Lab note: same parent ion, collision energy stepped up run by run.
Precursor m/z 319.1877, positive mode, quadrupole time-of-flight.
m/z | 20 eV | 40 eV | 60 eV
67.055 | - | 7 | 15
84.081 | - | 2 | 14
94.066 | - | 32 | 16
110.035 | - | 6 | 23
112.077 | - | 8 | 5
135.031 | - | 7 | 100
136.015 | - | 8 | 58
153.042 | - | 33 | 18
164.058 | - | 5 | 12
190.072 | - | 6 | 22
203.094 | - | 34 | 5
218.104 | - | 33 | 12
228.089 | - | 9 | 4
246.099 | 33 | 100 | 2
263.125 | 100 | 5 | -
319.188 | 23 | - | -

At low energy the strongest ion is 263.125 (C11H15N6O2+), but at high energy 135.031 (C5H3N4O+) outgrows it.
Adduct: [M+H]+
Formula: C15H22N6O2
Smiles: CC(C)(C)n1ncc2c(=O)[nH]c(N3CCCC(C(N)=O)C3)nc21
